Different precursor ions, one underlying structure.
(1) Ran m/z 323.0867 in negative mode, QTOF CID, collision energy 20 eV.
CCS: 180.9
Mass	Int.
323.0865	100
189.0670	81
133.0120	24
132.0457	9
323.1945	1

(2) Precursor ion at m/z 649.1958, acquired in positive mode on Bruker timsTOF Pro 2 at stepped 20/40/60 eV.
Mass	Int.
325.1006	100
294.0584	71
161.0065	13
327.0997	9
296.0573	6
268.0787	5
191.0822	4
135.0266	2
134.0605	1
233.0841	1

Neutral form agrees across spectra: 324.0940 from 323.0867 as [M-H]-, 324.0943 from 649.1958 as [2M+H]+.
Formula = C18H16N2O2S
Fragments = from the [M-H]- precursor, 189.0670 C10H9N2O2-; 133.0120 C8H5S-; 132.0457 C8H6NO-
Smiles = CNC(=O)c1ccc(C)c(NC(=O)c2csc3ccccc23)c1
